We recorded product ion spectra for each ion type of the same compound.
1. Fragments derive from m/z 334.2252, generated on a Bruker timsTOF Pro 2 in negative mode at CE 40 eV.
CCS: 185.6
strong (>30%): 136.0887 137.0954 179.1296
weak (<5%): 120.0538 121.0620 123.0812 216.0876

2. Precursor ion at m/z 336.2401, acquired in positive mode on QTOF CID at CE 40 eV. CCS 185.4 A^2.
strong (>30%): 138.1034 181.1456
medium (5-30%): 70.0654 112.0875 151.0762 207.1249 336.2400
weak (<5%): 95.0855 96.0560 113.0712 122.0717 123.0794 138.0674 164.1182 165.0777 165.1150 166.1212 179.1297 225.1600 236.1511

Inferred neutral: 335.2325 from 334.2252 as [M-H]-; 335.2328 from 336.2401 as [M+H]+
formula: C17H29N5O2
fragments: from the [M-H]- precursor, 179.1296 C9H15N4-; 136.0887 C7H10N3-
smiles: CC1CC(CNC(=O)N2CCn3c(C(C)C)nnc3C2C)CCO1
